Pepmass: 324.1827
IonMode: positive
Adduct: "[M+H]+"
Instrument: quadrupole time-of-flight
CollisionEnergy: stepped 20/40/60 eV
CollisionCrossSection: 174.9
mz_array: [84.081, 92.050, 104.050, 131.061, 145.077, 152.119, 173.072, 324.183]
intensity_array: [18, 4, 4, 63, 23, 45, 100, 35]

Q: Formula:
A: C18H21N5O
Q: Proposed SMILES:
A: O=C(CCc1nc2ccccc2[nH]1)N1CCCC(n2cccn2)C1
Q: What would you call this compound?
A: 3-(1H-1,3-benzodiazol-2-yl)-1-[3-(1H-pyrazol-1-yl)piperidin-1-yl]propan-1-one
